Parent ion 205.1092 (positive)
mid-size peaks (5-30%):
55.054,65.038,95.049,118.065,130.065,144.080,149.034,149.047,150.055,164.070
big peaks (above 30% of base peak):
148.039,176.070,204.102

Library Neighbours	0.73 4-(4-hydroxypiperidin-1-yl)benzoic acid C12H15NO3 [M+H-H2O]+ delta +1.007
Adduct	[M]+
Formula	C12H15NO2
Rdbe	6
Groups	carboxylic acid; aniline nitrogen; benzene ring; piperidine
Smiles	c1cc(N2CCCCC2)ccc1C(=O)O
Instrument	Orbitrap ID-X
Collision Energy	NCE 60%
